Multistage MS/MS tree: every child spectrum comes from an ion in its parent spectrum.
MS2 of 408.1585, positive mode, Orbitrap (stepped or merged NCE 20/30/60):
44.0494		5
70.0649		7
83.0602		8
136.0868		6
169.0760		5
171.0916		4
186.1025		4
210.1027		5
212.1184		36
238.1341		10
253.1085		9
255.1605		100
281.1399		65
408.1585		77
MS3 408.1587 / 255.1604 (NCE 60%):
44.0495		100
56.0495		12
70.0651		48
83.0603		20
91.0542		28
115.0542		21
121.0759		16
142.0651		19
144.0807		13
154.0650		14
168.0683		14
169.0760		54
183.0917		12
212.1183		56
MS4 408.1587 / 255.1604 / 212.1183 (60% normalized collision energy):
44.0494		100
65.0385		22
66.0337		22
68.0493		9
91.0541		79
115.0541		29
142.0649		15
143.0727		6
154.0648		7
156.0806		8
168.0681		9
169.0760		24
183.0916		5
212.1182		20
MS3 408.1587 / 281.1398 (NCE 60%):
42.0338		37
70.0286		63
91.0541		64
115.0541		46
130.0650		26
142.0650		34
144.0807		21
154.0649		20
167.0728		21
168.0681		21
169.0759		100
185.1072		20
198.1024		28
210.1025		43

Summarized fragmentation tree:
C22H23ClN5O+, minus C7H4ClNO gives C15H19N4+, minus C2H5N gives C13H14N3+
C22H23ClN5O+, minus C6H6ClN gives C16H17N4O+
adduct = [M+H]+
formula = C22H22ClN5O
smiles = Cc1ccccc1-c1ccc(N2CCN(C(=O)Nc3ccccc3Cl)CC2)nn1
